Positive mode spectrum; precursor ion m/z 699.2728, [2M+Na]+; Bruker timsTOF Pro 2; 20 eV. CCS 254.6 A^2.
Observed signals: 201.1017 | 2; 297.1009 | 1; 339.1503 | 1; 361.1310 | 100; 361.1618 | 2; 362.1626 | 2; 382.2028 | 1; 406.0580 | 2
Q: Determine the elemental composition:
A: C15H22N4O3S
Q: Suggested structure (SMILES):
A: Cc1cc(C(C)NC(=O)NCCCN2C(=O)CNC2=O)c(C)s1
